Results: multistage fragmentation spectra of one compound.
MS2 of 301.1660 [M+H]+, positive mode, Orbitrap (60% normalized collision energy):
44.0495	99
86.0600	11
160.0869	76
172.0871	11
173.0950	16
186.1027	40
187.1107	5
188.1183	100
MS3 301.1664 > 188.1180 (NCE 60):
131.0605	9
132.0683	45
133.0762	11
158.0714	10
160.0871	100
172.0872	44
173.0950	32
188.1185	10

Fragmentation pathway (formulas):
C16H21N4O2+ -(C5H7NO2)-> C11H14N3+
{"formula": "C16H20N4O2", "smiles": "CC(=O)N(C)CC(=O)N1CCCc2c1ccc1c2ncn1C"}
